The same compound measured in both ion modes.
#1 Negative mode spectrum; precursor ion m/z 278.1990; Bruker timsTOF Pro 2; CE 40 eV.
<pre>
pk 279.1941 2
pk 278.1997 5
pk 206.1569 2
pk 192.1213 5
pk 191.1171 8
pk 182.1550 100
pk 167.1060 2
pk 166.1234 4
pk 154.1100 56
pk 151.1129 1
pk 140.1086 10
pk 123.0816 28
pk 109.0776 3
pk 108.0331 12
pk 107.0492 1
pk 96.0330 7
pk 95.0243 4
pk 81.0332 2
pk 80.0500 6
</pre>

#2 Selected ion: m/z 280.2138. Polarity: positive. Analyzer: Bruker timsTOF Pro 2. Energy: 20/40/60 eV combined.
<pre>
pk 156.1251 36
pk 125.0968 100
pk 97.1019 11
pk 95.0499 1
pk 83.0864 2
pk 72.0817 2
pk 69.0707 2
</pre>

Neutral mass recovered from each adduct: 279.2063 from 278.1990 as [M-H]-; 279.2065 from 280.2138 as [M+H]+.
Write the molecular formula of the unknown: C14H25N5O. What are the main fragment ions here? from the [M-H]- precursor, 182.1550 C11H20NO-, 154.1100 C6H12N5-, 140.1086 C8H14NO-, 123.0816 C8H11O-, 108.0331 C3H2N5-. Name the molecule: 2,2,3,3-tetramethyl-N-(propan-2-yl)-N-[2-(2H-1,2,3,4-tetrazol-5-yl)ethyl]cyclopropane-1-carboxamide. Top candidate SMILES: CC(C)N(CCc1nn[nH]n1)C(=O)C1C(C)(C)C1(C)C.
